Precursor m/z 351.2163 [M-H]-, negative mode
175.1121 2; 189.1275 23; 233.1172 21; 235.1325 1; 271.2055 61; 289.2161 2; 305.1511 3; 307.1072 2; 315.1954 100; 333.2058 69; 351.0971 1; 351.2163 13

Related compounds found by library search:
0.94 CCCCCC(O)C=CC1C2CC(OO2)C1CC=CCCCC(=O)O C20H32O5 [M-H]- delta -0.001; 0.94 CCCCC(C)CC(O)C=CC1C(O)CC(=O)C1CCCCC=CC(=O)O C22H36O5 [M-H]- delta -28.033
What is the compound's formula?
C20H32O5
List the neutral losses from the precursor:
H2O (water) to 333.2058, H4O2 (two waters) to 315.1954
Compound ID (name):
Prostaglandin E2
Annotated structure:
CCCCCC(O)C=CC1C(O)CC(=O)C1CC=CCCCC(=O)O
Which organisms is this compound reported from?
Larix sibirica, Populus candicans, Populus balsamifera and 7 more
Which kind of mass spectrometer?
Orbitrap ID-X
Energy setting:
15% (normalized)
